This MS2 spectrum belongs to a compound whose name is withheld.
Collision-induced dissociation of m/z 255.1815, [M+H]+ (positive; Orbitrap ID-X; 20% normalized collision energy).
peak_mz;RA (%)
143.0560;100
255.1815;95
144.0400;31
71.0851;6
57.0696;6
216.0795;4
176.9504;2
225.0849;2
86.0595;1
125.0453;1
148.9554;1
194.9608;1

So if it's [M+H]+, the molecule itself is 255.1815 - 1.0073 = 254.1742 Da.
We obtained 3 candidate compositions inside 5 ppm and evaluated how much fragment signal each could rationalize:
C12H22N4O2 -0.2 ppm, 73%
C7H23ClN8 +3.2 ppm, 8%
C9H23FN4O3 -4.7 ppm, 8%
In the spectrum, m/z 143.0560 is attributed to C4H7N4O2+ from C12H22N4O2, which C7H23ClN8 cannot reproduce.
Taking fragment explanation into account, C12H22N4O2 ranks highest (-0.2 ppm; RDBE 4).
Main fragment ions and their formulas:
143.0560 C4H7N4O2+, loss of C8H16
71.0851 C5H11+, loss of C7H12N4O2
57.0696 C4H9+, loss of C8H14N4O2; butyl cation
Here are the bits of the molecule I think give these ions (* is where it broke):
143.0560 *NC(=O)c1nn(C)c(=O)[nH]1
57.0696 *CCCC
The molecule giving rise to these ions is C(CC)(CCCC)CNC(=O)c1nn(C)c(=O)[nH]1 (C12H22N4O2).
Similar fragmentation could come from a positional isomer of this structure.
